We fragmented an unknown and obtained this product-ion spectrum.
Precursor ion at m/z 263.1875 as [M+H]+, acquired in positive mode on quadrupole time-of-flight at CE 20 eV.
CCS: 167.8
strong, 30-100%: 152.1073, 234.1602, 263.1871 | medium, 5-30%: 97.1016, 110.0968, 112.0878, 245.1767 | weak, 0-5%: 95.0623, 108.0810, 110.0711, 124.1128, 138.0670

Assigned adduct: [M+H]+. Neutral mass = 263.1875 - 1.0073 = 262.1802 Da.
Within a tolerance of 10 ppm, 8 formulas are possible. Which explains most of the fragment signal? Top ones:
C11H23FN4O2 -1.1 ppm, 9%
C12H27N2O2P -3.0 ppm, 10%
C14H22N4O +3.3 ppm, 91%
C7H19FN10 +9.2 ppm, 12%
The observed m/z 245.1767 matches C14H21N4+, which is contained in C14H22N4O and absent from C7H19FN10.
The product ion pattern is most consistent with C14H22N4O (mass error +3.3 ppm, RDBE 6).
Reading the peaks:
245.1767 C14H21N4+, loss of water (H2O)
234.1602 C13H20N3O+, loss of CH3N
152.1073 C9H14NO+, loss of C5H9N3
138.0670 C6H8N3O+, loss of C8H15N
112.0878 C5H10N3+, loss of C9H13NO
110.0968 C7H12N+, loss of C7H11N3O
97.1016 C7H13+, loss of C7H10N4O
All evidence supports C14H22N4O with the connectivity Cc1n[nH]c(C)c1NC(=O)C1CC1C1CCNCC1.
Stereochemistry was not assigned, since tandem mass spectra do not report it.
